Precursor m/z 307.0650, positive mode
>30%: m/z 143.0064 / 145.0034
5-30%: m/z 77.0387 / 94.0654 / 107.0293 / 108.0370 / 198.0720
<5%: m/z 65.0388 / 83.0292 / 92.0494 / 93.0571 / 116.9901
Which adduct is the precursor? [M+H]+
What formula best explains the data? C15H12ClFN2O2
Give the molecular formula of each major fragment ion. 198.0720 C13H9FN+, 143.0064 C7H5ClF+, 108.0370 C7H5F+, 107.0293 C7H4F+, 94.0654 C6H8N+, 92.0494 C6H6N+, 77.0387 C6H5+
List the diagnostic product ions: 77.0387 = phenyl
Calculate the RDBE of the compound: 10
Report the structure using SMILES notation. NC(=O)c1cccc(NC(=O)Cc2c(F)cccc2Cl)c1
Substance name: 3-[2-(2-chloro-6-fluorophenyl)acetamido]benzamide
Instrument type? Bruker timsTOF Pro 2
Energy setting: 60 eV
CCS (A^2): 173.4
